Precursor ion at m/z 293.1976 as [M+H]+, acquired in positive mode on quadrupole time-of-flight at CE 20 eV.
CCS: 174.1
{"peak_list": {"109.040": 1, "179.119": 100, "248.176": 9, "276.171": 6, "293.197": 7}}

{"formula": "C15H24N4O2", "smiles": "Cc1c(C(=O)N2CCCC2C(N)=O)cnn1CCC(C)C", "name": "(2R)-1-[5-methyl-1-(3-methylbutyl)-1H-pyrazole-4-carbonyl]pyrrolidine-2-carboxamide"}
